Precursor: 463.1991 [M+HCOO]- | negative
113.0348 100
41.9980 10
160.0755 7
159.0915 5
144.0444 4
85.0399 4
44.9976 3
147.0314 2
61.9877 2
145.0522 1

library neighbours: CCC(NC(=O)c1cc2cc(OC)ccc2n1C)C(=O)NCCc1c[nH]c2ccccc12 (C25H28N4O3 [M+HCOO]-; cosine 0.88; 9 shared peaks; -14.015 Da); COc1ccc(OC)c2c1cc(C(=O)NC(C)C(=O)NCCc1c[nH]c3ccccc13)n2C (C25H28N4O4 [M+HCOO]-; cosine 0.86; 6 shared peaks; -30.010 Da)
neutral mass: 418.2005
candidate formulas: C24H26N4O3 (+1.0 ppm), C18H32Cl2N6O (-1.4 ppm), C14H27FN10O2S (-3.4 ppm), C18H27N8O2P (+3.4 ppm), C17H23FN10O2 (+4.7 ppm); 60 CHNOPSFCl formulas within 5 ppm
formula: C24H26N4O3
diagnostic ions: 41.9980 = cyanate
rdbe: 14
class: Organic acids and derivatives / Carboxylic acids and derivatives
groups: amide; methoxy; benzene ring; indole
smiles: COc1ccc2c(c1)cc(C(=O)NC(C)C(=O)NCCc1c[nH]c3ccccc13)n2C
instrument: Orbitrap ID-X
collision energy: NCE 60
